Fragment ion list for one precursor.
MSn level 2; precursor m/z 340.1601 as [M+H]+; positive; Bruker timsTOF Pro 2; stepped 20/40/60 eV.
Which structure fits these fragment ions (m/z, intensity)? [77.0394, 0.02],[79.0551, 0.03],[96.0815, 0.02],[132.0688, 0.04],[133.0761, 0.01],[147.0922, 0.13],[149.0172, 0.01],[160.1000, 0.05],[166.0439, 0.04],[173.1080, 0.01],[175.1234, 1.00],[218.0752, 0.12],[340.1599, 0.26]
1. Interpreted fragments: 218.0752 C11H12N3S+; 175.1234 C11H15N2+; 147.0922 C9H11N2+
2. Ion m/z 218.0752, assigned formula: C11H12N3S+
3. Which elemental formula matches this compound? C18H21N5S
4. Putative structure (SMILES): Cc1csc2ncnc(N3CCCC3c3nc4c([nH]3)CCCC4)c12
